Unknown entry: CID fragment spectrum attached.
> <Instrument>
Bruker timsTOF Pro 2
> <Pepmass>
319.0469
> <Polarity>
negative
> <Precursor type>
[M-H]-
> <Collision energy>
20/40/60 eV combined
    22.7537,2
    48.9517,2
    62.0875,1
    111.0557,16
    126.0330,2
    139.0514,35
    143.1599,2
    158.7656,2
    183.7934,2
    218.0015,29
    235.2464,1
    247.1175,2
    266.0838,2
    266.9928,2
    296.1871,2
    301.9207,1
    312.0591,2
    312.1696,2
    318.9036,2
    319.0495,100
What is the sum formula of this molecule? C13H12ClF3N2O2. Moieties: amide; benzene ring; trifluoromethyl; aryl chloride. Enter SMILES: c1c(Cl)cc(C(F)(F)F)cc1C(=O)NCC(=O)NCC=C.
